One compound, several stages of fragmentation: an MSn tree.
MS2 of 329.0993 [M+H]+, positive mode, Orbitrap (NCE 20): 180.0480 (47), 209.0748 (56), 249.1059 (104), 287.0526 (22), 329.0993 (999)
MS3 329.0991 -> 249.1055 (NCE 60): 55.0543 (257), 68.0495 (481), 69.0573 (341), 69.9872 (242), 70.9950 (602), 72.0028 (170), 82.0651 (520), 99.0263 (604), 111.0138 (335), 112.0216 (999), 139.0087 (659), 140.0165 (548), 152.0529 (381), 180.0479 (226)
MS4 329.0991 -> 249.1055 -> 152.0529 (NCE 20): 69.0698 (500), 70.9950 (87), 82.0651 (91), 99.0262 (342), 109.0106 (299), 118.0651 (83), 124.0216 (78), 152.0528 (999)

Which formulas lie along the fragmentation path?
C14H21N2O3S2+ -(CH4O2S)-> C13H17N2OS+ -(C5H7NO)-> C8H10NS+
Formula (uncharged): C14H20N2O3S2. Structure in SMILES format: Cc1nc(CC2CC2)sc1C(=O)N1CCC(S(C)(=O)=O)C1. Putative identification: 2-(cyclopropylmethyl)-5-(3-methanesulfonylpyrrolidine-1-carbonyl)-4-methyl-1,3-thiazole.
